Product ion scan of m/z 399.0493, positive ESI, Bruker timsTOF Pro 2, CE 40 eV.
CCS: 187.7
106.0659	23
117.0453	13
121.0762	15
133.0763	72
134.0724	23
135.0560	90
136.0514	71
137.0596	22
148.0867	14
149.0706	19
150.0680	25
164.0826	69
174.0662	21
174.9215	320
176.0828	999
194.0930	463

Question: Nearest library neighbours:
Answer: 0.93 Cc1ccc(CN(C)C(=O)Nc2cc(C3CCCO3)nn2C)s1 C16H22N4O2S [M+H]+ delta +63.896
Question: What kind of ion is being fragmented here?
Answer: [M+H]+
Question: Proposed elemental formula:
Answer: C15H19BrN4O2S
Question: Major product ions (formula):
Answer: 194.0930 C9H12N3O2+, 176.0828 C9H10N3O+, 174.9215 C5H4BrS+, 164.0826 C8H10N3O+, 136.0514 C6H6N3O+, 135.0560 C7H7N2O+, 133.0763 C8H9N2+
Question: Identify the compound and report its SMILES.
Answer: CN(Cc1ccc(Br)s1)C(=O)Nc1cc(C2CCCO2)nn1C
Question: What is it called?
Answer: 3-[(5-bromothiophen-2-yl)methyl]-3-methyl-1-[1-methyl-3-(oxolan-2-yl)-1H-pyrazol-5-yl]urea
